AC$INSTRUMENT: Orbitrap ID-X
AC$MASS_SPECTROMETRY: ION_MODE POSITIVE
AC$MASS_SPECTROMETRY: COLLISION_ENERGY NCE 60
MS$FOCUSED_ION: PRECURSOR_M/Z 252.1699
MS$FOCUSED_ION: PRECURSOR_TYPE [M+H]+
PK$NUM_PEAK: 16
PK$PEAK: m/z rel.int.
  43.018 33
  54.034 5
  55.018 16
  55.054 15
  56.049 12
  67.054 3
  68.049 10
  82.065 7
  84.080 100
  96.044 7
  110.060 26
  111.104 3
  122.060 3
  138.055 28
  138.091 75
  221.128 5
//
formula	C13H21N3O2
smiles	CNCC1CCCN1C(=O)CCc1cc(C)on1
